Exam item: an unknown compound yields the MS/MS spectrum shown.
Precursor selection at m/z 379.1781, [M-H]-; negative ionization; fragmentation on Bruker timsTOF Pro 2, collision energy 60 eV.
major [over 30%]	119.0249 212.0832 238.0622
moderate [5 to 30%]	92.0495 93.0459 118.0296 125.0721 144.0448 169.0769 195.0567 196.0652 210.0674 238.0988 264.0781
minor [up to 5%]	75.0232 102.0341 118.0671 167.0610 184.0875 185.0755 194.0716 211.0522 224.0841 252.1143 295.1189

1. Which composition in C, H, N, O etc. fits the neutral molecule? C21H24N4O3
2. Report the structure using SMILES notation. c1(C(=O)Nc2ccccn2)cccc(NC(=O)C2(N3CCOCC3)CCC2)c1
